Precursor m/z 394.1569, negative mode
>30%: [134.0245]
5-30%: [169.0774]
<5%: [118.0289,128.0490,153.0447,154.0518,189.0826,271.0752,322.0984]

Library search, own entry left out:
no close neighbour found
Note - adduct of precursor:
[M-H]-
What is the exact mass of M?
395.1645
Assigned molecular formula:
C22H22FN3O3
Give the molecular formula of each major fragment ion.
169.0774 C11H9N2-; 153.0447 C10H5N2-; 134.0245 C7H4NO2-
Structure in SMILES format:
Cc1cc(C)n(-c2ccc(C(=O)Nc3ccccc3OC3CCOC3)cc2F)n1
Which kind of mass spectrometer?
Bruker timsTOF Pro 2
Which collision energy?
60 eV
CCS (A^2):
202.4
